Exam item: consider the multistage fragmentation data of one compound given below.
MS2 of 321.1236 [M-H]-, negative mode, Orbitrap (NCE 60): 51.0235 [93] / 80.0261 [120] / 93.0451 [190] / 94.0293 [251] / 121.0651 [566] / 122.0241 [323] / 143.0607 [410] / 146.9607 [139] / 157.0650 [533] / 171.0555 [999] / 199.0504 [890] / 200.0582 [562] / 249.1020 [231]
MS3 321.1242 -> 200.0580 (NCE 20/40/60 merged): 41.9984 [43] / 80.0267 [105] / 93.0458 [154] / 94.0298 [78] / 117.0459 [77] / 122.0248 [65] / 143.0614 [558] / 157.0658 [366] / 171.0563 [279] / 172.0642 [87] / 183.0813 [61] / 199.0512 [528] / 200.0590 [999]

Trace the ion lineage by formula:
C19H17N2O3- -(C8H9O)-> C11H8N2O2-
1. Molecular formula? C19H18N2O3
2. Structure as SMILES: Cc1ccc(C)c(OCc2ccc(C(=O)Nc3ccncc3)o2)c1
